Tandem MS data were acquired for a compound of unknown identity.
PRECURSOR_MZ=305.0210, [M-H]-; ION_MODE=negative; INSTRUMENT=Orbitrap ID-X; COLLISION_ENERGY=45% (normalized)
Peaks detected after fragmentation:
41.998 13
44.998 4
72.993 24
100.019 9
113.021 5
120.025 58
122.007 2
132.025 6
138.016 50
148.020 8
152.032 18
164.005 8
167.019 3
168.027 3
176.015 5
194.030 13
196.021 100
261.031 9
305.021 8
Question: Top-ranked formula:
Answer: C14H8F2N2O2S
Question: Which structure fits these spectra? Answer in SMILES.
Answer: O=C(Nc1cc(-c2ccsc2)no1)c1ccc(F)c(F)c1
